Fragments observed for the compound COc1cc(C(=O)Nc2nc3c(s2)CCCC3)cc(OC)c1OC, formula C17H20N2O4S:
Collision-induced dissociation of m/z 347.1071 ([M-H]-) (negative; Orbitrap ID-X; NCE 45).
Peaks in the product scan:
m/z интенсивность отнесение
67.030 6
152.040 100 C7H8N2S-
164.004 4 C7H4N2OS-
177.012 6
191.999 2
272.073 25 C15H14NO2S-
301.112 4
317.059 5 C15H13N2O4S-
332.083 3 C16H16N2O4S-
347.105 2 C17H19N2O4S-
